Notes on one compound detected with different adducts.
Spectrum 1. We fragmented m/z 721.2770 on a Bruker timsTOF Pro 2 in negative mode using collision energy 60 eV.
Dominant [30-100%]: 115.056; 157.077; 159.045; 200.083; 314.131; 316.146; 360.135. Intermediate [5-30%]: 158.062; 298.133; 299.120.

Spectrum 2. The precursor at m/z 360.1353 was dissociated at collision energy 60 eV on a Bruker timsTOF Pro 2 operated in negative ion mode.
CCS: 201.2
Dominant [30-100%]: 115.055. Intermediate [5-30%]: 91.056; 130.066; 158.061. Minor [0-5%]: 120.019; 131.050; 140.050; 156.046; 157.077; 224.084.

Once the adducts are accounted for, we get 361.1421 from 721.2770 as [2M-H]-, 361.1426 from 360.1353 as [M-H]-.
1. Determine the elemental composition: C21H19N3O3
2. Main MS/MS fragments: from the [M-H]- precursor, 158.061 C10H8NO-, 140.050 C10H6N-, 130.066 C9H8N-, 115.055 C9H7-, 91.056 C7H7-
3. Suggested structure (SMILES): O=C(NC1(C(=O)O)Cc2ccccc2C1)c1cnn(Cc2ccccc2)c1
